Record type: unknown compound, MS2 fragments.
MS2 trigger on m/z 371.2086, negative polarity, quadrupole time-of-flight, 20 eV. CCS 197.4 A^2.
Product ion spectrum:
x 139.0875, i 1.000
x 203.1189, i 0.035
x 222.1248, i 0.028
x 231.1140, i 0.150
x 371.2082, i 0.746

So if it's [M-H]-, the molecule itself is 371.2086 + 1.0073 = 372.2159 Da.
Elemental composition C20H28N4O3 (-0.7 ppm, RDBE 9), picked from 50 formulas within 10 ppm.
Peak-by-peak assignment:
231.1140 C13H15N2O2-, loss of C7H12N2O
203.1189 C12H15N2O-, loss of C8H12N2O2
139.0875 C7H11N2O-, loss of C13H16N2O2
Fragment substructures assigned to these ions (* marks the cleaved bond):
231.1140 *C(=O)CN(C)CC(=O)Nc1ccccc1CC
203.1189 *CN(C)CC(=O)Nc1ccccc1CC
139.0875 *Nc1cc(C(C)(C)C)no1
Taken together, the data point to CN(CC(=O)Nc1cc(C(C)(C)C)no1)CC(=O)Nc1ccccc1CC (C20H28N4O3).
